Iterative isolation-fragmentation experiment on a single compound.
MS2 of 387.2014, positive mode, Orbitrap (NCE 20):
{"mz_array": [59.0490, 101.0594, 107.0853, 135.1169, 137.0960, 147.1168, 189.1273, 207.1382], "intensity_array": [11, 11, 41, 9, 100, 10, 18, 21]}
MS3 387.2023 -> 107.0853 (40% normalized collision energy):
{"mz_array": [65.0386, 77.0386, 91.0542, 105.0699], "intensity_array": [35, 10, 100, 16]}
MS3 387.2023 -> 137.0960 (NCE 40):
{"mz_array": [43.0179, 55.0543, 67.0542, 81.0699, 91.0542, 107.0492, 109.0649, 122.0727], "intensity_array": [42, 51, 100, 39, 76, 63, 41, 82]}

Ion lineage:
C19H31O8+ -(C11H20O8)-> C8H11+
C19H31O8+ -(C10H18O7)-> C9H13O+
Q: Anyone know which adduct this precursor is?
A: [M+H]+
Q: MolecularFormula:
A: C19H30O8
Q: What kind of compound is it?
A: Lipids and lipid-like molecules > Fatty Acyls > Fatty acyl glycosides
Q: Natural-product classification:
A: Terpenoids > Apocarotenoids > Megastigmanes
Q: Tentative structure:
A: CC1=CC(=O)CC(C)(C)C1C=CC(CO)OC1OC(CO)C(O)C(O)C1O
Q: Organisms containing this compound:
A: Opuntia ficus-indica
